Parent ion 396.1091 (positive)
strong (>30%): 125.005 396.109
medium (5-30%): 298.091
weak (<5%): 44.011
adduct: [M+H]+
neutral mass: 395.1028
candidate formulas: C14H23ClN3O6P (+1.3 ppm), C17H16F3N5OS (-2.4 ppm), C10H21F3N5O4PS (+3.6 ppm); 83 CHNOPSFCl formulas within 5 ppm
formula: C17H16F3N5OS
precursor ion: C17H17F3N5OS+
fragments: 298.091 C12H11F3N5O+; 125.005 C6H5OS+
smiles: Cc1ccc(C(=O)N2CCN(c3nnc4ccc(C(F)(F)F)cn34)CC2)s1
name: 1-(5-METHYLTHIOPHENE-2-CARBONYL)-4-[6-(TRIFLUOROMETHYL)-[1,2,4]TRIAZOLO[4,3-A]PYRIDIN-3-YL]PIPERAZINE
instrument: Orbitrap ID-X
collision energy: NCE 20
